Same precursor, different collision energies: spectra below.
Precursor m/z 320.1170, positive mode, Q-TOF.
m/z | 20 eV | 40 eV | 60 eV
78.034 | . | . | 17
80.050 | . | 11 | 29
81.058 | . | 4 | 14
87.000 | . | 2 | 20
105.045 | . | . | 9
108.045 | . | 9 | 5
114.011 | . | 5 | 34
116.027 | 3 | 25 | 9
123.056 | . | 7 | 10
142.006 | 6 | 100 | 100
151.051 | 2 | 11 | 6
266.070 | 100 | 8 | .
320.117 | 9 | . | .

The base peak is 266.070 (C12H13ClN3O2+) when the collision energy is low and 142.006 (C6H5ClNO+) when it is high.
Question: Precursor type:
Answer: [M+H]+
Question: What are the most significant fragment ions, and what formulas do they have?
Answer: 266.070 C12H13ClN3O2+; 151.051 C7H7N2O2+; 142.006 C6H5ClNO+; 123.056 C6H7N2O+; 116.027 C5H7ClN+; 114.011 C5H5ClN+; 81.058 C5H7N+; 80.050 C5H6N+
Question: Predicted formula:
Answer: C16H18ClN3O2
Question: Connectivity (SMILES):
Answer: Cn1cc(Cl)cc1C(=O)NCc1ccnc(OCC2CC2)c1
